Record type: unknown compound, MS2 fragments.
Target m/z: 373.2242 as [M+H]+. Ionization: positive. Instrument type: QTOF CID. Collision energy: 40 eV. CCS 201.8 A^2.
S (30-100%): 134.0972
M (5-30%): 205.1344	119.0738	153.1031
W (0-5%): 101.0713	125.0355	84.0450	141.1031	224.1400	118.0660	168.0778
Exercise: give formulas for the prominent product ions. 205.1344 C12H17N2O+, 134.0972 C9H12N+, 119.0738 C8H9N+. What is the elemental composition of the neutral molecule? C20H28N4O3. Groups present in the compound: amide; tertiary amine; benzene ring. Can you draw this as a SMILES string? CCc1ccccc1NC(=O)CN(C)CC(=O)Nc1cc(C(C)(C)C)no1.
